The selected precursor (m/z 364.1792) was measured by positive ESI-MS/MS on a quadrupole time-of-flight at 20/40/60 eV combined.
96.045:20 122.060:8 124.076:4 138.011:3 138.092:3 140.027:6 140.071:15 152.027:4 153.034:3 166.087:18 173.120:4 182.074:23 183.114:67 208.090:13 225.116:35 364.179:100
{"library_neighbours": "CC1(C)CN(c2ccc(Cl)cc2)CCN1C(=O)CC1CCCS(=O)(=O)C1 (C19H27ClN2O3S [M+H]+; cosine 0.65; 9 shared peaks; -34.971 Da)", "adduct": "[M+H]+", "formula": "C19H26ClN3O2", "fragments": "225.116 C12H18ClN2+; 208.090 C12H15ClN+; 183.114 C9H15N2O2+; 182.074 C10H13ClN+; 166.087 C9H12NO2+; 140.071 C7H10NO2+; 122.060 C7H8NO+; 96.045 C5H6NO+", "smiles": "CC1(C)CN(c2ccc(Cl)cc2)CCN1C(=O)CC1CCC(=O)NC1"}
